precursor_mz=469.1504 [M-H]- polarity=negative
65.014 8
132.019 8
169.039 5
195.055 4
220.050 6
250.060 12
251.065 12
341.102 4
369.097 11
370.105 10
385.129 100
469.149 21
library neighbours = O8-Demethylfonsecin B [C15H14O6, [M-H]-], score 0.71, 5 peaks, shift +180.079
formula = C26H22N4O5
groups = amide; methoxy; benzene ring; pyrazole
smiles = c1(C(=O)Nc2ccccc2)cnn2c1N=C(c1c(O)cc(C)oc1=O)CC2c1ccc(OC)cc1
instrument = Orbitrap ID-X
collision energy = stepped or merged NCE 20/30/60
